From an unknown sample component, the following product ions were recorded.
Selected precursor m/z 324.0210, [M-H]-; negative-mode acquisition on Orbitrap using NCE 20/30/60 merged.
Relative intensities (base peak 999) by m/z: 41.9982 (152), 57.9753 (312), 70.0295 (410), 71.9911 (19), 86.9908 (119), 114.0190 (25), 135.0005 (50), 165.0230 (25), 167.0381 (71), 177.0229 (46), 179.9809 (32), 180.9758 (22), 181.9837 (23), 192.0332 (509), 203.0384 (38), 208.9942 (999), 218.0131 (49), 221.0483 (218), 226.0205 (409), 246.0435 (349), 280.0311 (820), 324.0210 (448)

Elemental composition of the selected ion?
C13H11ClN3O3S-
From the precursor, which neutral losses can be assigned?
CO2 (carbon dioxide) to 280.0311
What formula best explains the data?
C13H12ClN3O3S
How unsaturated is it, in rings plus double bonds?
9
Any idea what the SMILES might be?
N(NC1=NC(=O)C(CC(=O)O)S1)=C(C)c1ccc(Cl)cc1
